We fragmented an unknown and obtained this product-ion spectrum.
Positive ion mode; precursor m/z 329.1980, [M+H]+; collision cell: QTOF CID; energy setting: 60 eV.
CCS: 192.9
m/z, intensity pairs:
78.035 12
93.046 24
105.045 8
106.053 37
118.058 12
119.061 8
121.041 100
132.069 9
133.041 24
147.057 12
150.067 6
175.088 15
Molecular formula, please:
C18H24N4O2
Moieties:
amide, lactam, aniline nitrogen, pyridine
Translate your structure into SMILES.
C1CC(=O)NC(C2CC2)C1NC(=O)c1ccc(NCC2CC2)nc1
Name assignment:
N-(2-cyclopropyl-6-oxopiperidin-3-yl)-6-[(cyclopropylmethyl)amino]pyridine-3-carboxamide
